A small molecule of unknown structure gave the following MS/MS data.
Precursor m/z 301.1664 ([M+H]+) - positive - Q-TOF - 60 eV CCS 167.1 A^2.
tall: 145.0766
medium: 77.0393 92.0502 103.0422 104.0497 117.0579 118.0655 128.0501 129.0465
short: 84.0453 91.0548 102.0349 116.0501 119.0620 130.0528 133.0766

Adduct [M+H]+ -> M = 301.1664 - 1.0073 = 300.1591 Da
Formula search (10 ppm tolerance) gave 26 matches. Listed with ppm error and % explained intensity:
C9H20N10S -0.6 ppm, 86%
C16H20N4O2 +1.7 ppm, 95%
C9H17FN10O +6.8 ppm, 94%
Looks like C16H20N4O2 is the answer: fragments fit, +1.7 ppm, RDBE 9.
Explaining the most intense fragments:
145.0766 C9H9N2+, loss of C7H12N2O2
130.0528 C8H6N2+, loss of C8H15N2O2
129.0465 C8H5N2+, loss of C8H16N2O2
128.0501 C9H6N+, loss of C7H15N3O2
119.0620 C7H7N2+, loss of C9H14N2O2
92.0502 C6H6N+, loss of C10H15N3O2
84.0453 C4H6NO+, loss of C12H15N3O
77.0393 C6H5+, loss of C10H16N4O2; phenyl
Bond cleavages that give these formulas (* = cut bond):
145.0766 *Cc1nc2ccccc2n1C
130.0528 *c1nc2ccccc2n1C
129.0465 *c1nc2ccccc2n1C
119.0620 *c1nc2ccccc2n1*
Identity: 1-ethyl-N-[(1-methyl-1H-1,3-benzodiazol-2-yl)methyl]-5-oxopyrrolidine-3-carboxamide, C16H20N4O2, structure CCN1CC(C(=O)NCc2nc3ccccc3n2C)CC1=O.
